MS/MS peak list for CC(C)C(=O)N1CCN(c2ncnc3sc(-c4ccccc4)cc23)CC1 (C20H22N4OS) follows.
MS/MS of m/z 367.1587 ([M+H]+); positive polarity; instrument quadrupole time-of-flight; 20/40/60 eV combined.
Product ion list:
367.1608 (100, C20H23N4OS+), 297.1181 (27, C16H17N4S+), 254.0756 (23, C14H12N3S+), 240.0602 (2, C13H10N3S+), 228.0614 (4, C12H10N3S+), 227.0645 (8), 213.0490 (2, C12H9N2S+), 211.0337 (2, C12H7N2S+), 200.0456 (2), 140.1080 (16, C8H14NO+)
